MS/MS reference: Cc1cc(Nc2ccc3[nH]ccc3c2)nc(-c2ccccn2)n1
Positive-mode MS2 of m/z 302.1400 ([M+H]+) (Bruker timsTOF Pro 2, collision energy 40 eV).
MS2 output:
302.141 | 1000 C18H16N5+;
181.076 | 697;
105.045 | 328;
116.050 | 322 C8H6N+;
198.103 | 150;
130.066 | 134;
157.076 | 112;
220.088 | 69;
145.077 | 41;
78.035 | 27 C5H4N+;
170.072 | 22 C10H8N3+
Collision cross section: 176.0
